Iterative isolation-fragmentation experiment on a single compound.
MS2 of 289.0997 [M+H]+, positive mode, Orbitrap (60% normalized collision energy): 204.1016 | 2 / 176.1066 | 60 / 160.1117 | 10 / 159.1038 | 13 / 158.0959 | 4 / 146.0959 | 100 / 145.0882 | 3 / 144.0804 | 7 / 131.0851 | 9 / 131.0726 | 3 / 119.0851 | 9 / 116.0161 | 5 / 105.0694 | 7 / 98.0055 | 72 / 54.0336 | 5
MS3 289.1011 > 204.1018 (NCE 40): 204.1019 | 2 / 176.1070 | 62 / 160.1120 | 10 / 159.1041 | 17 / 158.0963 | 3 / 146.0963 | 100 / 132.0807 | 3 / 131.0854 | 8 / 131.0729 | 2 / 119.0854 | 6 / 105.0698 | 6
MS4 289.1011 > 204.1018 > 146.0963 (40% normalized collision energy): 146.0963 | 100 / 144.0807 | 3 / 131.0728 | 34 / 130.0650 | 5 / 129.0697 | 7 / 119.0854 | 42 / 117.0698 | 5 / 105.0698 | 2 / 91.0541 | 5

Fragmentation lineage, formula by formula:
C15H17N2O2S+ -(C3H3NS)-> C12H14NO2+ -(C2H2O2)-> C10H12N+
{"formula": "C15H16N2O2S", "smiles": "O=C(O)C1c2cccc(C)c2CCN1Cc1nccs1"}
